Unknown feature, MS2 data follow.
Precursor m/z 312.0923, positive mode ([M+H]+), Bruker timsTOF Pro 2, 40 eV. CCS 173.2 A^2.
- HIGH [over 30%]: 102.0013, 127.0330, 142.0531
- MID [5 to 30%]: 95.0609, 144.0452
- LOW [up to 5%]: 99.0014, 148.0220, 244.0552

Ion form [M+H]+; neutral M computed as 312.0923 - 1.0073 = 311.0850.
Of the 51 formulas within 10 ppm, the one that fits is C15H13N5OS (+3.0 ppm, RDBE 12).
Diagnostic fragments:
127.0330 C5H7N2S+, loss of C10H7N3O
95.0609 C5H7N2+, loss of C10H7N3OS
Matched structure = 3-(5-{[2-(1H-pyrazol-1-yl)ethyl]sulfanyl}-1,3,4-oxadiazol-2-yl)-1H-indole, C15H13N5OS, c1ccc2c(-c3nnc(SCCn4cccn4)o3)c[nH]c2c1
